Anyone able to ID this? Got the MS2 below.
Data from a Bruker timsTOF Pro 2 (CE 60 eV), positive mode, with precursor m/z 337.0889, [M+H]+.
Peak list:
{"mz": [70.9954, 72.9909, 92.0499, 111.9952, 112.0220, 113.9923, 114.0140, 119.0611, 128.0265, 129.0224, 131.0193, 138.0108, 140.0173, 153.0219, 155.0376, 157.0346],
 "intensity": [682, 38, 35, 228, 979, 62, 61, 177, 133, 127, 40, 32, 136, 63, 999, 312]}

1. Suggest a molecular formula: C15H17ClN4OS
2. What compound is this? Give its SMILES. Cc1nc(CC(=O)N2CCN(c3ncccc3Cl)CC2)cs1
